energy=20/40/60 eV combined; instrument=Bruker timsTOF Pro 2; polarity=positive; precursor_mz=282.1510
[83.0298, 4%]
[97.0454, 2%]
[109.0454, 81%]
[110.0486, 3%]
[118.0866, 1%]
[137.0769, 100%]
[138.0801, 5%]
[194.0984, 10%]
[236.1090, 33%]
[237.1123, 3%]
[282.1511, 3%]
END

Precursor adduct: [M+H]+
Neutral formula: C15H20FNO3
Functional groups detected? ester, amide, benzene ring, aryl fluoride
Connectivity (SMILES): CCOC(=O)CCNC(=O)C(C)(C)c1cccc(F)c1
Name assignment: ethyl 3-[2-(3-fluorophenyl)-2-methylpropanamido]propanoate
